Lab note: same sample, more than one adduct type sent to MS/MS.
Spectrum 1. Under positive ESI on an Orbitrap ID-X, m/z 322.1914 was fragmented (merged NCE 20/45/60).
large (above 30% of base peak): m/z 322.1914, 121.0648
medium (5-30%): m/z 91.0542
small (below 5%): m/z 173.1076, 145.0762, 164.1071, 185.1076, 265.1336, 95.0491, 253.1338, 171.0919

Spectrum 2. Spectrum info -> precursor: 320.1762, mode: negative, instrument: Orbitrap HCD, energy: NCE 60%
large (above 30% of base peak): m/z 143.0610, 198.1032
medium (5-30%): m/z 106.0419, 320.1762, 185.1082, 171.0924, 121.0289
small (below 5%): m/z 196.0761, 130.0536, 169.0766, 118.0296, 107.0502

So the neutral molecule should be 321.1841 from 322.1914 as [M+H]+, 321.1835 from 320.1762 as [M-H]-.
FORMULA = C20H23N3O
FRAGMENTS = from the [M-H]- precursor, 198.1032 C12H12N3-, 185.1082 C12H13N2-, 171.0924 C11H11N2-, 143.0610 C9H7N2-, 130.0536 C8H6N2-
SMILES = c1cc(OC)ccc1CN1CCCC(c2nc3ccccc3[nH]2)C1
